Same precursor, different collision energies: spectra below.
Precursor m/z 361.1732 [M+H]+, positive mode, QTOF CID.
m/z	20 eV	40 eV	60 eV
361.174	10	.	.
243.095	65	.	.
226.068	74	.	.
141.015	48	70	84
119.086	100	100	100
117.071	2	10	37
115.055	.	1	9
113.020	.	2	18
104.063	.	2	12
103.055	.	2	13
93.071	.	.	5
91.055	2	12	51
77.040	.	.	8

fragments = 243.095 C11H13F2N2O2+, 226.068 C11H10F2NO2+, 141.015 C7H3F2O+, 113.020 C6H3F2+
formula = C20H22F2N2O2
smiles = Cc1ccccc1C(C)NC(=O)CCCNC(=O)c1ccc(F)cc1F
